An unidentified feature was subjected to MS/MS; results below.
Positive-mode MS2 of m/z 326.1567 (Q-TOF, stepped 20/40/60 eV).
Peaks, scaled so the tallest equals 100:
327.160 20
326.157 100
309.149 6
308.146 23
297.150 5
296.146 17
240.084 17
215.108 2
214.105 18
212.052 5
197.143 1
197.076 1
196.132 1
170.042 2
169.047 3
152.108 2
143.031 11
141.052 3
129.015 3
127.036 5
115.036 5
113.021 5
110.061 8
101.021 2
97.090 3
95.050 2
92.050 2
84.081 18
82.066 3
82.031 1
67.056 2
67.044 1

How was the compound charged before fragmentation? [M+H]+
What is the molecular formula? C17H21F2NO3
Canonical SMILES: O=C(CCC1CCO1)N1CCC(Oc2ccc(F)cc2F)CC1
Which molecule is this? 1-[4-(2,4-difluorophenoxy)piperidin-1-yl]-3-(oxetan-2-yl)propan-1-one
